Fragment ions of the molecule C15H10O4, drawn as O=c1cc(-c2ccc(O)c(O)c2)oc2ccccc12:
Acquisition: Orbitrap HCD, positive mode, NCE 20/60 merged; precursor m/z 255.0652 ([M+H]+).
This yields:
{"mz": [255.0651, 121.0283, 95.0490, 135.0440, 161.0233, 181.0648, 65.0385, 93.0334, 153.0698, 209.0598, 111.0439, 152.0620, 165.0700, 89.0384, 77.0384, 117.0334], "intensity": [100, 14, 9, 8, 7, 6, 6, 6, 4, 3, 3, 3, 3, 2, 2, 2]}
